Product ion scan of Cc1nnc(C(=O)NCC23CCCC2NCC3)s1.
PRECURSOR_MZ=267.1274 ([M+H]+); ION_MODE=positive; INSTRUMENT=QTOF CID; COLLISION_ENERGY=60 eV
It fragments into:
77.039   749
79.055   999
91.055   655
93.070   244
95.086   533
99.002   592
101.018   519
105.071   245
107.086   255
110.097   228
122.098   248
167.119   324
Collision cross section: 162.2
